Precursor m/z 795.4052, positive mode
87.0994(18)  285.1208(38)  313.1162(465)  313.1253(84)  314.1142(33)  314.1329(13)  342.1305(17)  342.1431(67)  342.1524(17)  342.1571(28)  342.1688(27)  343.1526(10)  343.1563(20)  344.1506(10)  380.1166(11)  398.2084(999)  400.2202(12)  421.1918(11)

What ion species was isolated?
[2M+H]+
Neutral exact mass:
397.2002
Neutral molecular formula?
C22H27N3O4
Ion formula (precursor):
C44H55N6O8+
Q: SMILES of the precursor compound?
COc1cc(OC)cc(-c2cccc(NC(=O)C3CC(=O)N(C(C)(C)C)C3)n2)c1
MS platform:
Bruker timsTOF Pro 2
Collision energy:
stepped 20/40/60 eV
Collision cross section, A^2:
273.1
